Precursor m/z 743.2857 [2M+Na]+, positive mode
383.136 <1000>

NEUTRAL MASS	360.1474
FORMULA	C22H20N2O3
PRECURSOR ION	C44H40N4NaO6+
INSTRUMENT	Bruker timsTOF Pro 2
COLLISION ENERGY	40 eV
CCS	261.9
